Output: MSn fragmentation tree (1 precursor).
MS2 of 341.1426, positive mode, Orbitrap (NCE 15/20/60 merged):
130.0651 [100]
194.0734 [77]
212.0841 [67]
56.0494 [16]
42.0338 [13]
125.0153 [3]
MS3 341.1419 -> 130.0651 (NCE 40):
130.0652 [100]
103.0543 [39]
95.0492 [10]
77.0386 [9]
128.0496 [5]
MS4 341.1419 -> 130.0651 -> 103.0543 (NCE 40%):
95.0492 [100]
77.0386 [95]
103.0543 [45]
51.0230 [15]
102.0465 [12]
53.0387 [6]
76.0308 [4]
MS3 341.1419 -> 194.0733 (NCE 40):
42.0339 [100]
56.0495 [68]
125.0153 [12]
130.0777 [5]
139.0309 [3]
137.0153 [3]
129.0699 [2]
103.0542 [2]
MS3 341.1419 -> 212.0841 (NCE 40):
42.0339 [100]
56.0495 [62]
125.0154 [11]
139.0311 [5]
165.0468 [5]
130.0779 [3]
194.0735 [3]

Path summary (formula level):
C20H22ClN2O+ -(C11H14ClNO)-> C9H8N+ -(CHN)-> C8H7+
C20H22ClN2O+ -(C9H9NO)-> C11H13ClN+
C20H22ClN2O+ -(C9H7N)-> C11H15ClNO+
Ion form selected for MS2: [M+H]+
Top-ranked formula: C20H21ClN2O
Class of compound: Piperidines / Phenylpiperidines
Identify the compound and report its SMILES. OC1(c2ccc(Cl)cc2)CCN(Cc2c[nH]c3ccccc23)CC1
